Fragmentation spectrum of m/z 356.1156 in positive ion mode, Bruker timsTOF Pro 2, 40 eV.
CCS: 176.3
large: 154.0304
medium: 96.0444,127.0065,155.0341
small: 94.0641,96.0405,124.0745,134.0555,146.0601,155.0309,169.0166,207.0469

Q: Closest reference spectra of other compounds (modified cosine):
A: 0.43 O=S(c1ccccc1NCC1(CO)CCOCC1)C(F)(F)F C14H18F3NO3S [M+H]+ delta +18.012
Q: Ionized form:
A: [M+Na]+
Q: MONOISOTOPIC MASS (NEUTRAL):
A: 333.1259
Q: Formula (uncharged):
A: C15H19N5O2S
Q: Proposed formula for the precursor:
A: C15H19N5NaO2S+
Q: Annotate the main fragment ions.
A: 154.0304 C5H9NNaOS+; 127.0065 C3H3N4S+; 124.0745 C5H11NNaO+; 96.0444 C5H6NO+; 96.0405 C3H7NNaO+
Q: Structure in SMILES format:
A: Cc1ccccc1-n1nnnc1SCC(=O)NCC1CCCO1
